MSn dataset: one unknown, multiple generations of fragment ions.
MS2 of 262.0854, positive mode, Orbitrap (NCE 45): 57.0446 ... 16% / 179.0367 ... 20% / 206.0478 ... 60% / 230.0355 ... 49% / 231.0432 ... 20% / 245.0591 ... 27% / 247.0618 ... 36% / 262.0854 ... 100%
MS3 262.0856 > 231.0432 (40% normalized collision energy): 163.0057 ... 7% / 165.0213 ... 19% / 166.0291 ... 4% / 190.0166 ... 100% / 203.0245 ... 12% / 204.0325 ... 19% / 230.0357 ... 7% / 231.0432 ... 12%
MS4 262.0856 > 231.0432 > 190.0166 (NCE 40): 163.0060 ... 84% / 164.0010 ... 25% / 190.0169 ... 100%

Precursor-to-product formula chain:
C12H13ClN5+ -(CH5N)-> C11H8ClN4+ -(C2H3N)-> C9H5ClN3+
{"adduct": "[M+H]+", "formula": "C12H12ClN5", "smiles": "Cn1ncc(-c2nc3cc(Cl)ccc3n2C)c1N", "name": "4-(5-chloro-1-methyl-1H-1,3-benzodiazol-2-yl)-1-methyl-1H-pyrazol-5-amine"}
